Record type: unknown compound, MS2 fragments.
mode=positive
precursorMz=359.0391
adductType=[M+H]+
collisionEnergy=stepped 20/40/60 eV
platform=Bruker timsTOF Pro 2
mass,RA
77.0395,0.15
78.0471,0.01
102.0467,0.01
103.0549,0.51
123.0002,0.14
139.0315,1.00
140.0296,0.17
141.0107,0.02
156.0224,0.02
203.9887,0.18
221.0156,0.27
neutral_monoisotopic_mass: 358.0310
Report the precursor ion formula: C15H17Cl2N2O2S+
Annotate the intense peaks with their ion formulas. 203.9887 C7H7ClNO2S+, 139.0315 C8H8Cl+, 103.0549 C8H7+
Note: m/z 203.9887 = C7H7ClNO2S+
Identify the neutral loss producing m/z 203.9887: C8H10ClN
Diagnostic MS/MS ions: 77.0395 = phenyl
Molecular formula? C15H16Cl2N2O2S
What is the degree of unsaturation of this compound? 8
Contained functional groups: secondary amine; sulfonamide; benzene ring; aryl chloride
Molecular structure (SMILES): CC(NCc1ccc(S(N)(=O)=O)c(Cl)c1)c1cccc(Cl)c1
